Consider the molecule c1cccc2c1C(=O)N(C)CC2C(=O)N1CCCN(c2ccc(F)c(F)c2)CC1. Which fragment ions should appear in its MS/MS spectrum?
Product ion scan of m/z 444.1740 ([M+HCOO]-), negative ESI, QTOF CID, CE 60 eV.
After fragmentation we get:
#Ion m/z,Abundance,annotation
188.0723,999,C11H10NO2-
154.0458,419,C8H6F2N-
113.0201,172,C6H3F2-
128.0319,146,C6H4F2N-
158.0640,71,
128.0362,47,
130.0668,47,
166.0452,47,
CCS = 201.5
